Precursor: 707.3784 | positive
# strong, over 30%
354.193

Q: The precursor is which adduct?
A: [2M+H]+
Q: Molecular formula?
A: C19H23N5O2
Q: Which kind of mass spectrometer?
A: Bruker timsTOF Pro 2
Q: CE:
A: 20 eV
Q: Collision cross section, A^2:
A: 259.2
